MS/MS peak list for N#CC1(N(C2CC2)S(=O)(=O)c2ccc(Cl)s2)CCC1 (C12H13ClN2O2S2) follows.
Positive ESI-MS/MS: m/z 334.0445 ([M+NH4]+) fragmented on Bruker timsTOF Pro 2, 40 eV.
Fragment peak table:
strong (>30%): 180.918 [C4H2ClO2S2+] 110.097 [C7H12N+]
medium (5-30%): 164.924 [C4H2ClOS2+] 143.007 132.951 116.956 [C4H2ClS+] 104.957 82.066 [C5H8N+]
weak (<5%): 108.080 [C7H10N+] 81.058 [C5H7N+] 80.050 [C5H6N+] 72.985
Ion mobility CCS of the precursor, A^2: 173.4
